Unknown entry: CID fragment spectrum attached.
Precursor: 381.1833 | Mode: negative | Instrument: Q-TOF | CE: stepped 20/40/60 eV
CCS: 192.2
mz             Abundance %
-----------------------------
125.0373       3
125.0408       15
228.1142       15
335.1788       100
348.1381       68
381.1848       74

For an [M+HCOO]- ion, the uncharged species has mass 381.1833 - 44.9982 = 336.1851 Da.
Taking C18H25FN2O3 from the 30 candidates at 10 ppm (+0.5 ppm error, RDBE 7).
Fragments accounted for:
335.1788 C18H24FN2O3-, loss of formic acid from the adduct (CH2O2)
125.0408 C7H6FO-, loss of C12H20N2O4
Which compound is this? 1-(2-cyclopropyloxan-4-yl)-3-[1-(4-fluoro-3-methoxyphenyl)ethyl]urea, C18H25FN2O3, SMILES COc1cc(C(C)NC(=O)NC2CCOC(C3CC3)C2)ccc1F.
